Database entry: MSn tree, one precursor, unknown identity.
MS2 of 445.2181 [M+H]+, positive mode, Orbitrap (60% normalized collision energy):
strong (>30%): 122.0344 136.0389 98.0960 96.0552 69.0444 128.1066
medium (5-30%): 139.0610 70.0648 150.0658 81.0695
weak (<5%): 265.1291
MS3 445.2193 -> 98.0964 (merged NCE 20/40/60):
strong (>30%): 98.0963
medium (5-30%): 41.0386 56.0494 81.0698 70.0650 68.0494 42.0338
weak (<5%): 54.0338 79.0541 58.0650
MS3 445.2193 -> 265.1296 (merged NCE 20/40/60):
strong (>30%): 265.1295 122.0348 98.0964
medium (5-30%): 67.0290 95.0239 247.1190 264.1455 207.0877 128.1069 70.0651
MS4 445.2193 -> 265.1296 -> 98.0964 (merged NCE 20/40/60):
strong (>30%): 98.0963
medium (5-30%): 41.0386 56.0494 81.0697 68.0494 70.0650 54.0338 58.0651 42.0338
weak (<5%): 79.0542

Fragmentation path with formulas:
C21H29N6O5+ -(C15H17N5O5)-> C6H12N+
C21H29N6O5+ -(C9H12N2O2)-> C12H17N4O3+ -(C6H5N3O3)-> C6H12N+
1. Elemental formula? C21H28N6O5
2. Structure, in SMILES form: CCC(NC(=O)Nc1cnn(CC(=O)N2CC(C)OC(C)C2)c1)c1cccc([N+](=O)[O-])c1
